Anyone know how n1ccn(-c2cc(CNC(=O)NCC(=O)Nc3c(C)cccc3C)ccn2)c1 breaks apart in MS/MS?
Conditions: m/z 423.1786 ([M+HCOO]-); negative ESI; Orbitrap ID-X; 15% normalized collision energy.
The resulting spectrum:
(256.083,1000)[C12H10N5O2-] (377.173,251)[C20H21N6O2-] (177.103,83)[C10H13N2O-]
